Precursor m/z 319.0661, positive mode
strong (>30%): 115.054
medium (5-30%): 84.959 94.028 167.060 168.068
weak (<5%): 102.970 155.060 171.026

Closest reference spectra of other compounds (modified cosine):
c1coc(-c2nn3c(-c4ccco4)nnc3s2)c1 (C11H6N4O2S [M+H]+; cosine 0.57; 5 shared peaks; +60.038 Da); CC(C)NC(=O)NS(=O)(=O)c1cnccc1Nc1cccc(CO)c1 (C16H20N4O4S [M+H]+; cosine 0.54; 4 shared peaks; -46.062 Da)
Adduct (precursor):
[M+H-H2O]+
Deduce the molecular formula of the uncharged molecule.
C16H17ClN2O2S
Instrument:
Orbitrap ID-X
Energy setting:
60% (normalized)
